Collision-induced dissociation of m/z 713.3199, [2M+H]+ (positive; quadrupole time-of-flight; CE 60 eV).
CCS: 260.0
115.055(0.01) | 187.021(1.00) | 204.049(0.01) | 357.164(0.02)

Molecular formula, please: C20H24N2O2S. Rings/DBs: 10. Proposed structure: CC(C)(C)C1NC(=O)CCC1NC(=O)c1ccc(-c2ccccc2)s1.
